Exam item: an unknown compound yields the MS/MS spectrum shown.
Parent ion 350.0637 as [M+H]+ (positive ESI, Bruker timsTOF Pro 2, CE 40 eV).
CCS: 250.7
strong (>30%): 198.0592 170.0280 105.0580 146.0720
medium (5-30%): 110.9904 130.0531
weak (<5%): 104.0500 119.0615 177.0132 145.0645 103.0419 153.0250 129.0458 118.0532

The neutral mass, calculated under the [M+H]+ assumption, is 350.0637 - 1.0073 = 349.0564 Da.
Formula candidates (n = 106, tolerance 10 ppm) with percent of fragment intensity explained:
C15H13ClFN5S 0.0 ppm, 100%
C8H12F4N5O4P +0.3 ppm, 100%
C12H16FN3O4S2 -0.6 ppm, 100%
C11H12FN3O9 +1.9 ppm, 100%
C15H15N3O3S2 +2.7 ppm, 100%
Tie-break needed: C15H15N3O3S2 = C11H12FN3O9 on fragment coverage. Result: C15H15N3O3S2 (+2.7 ppm, RDBE 10).
Identify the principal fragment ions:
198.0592 C9H12NO2S+, loss of C6H4N2OS
170.0280 C7H8NO2S+, loss of C8H8N2OS
146.0720 C8H8N3+, loss of C7H8O3S2
110.9904 C5H3OS+, loss of C10H13N3O2S
105.0580 C7H7N+, loss of C8H9N2O3S2
104.0500 C7H6N+, loss of C8H10N2O3S2
Annotated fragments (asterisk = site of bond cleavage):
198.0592 *CNc1cccc(S(=O)(=O)CC)c1
105.0580 *CNc1cccc(*)c1
104.0500 *CNc1cccc(*)c1
ID: CCS(=O)(=O)c1cccc(NCc2noc(-c3cccs3)n2)c1  FORMULA: C15H15N3O3S2
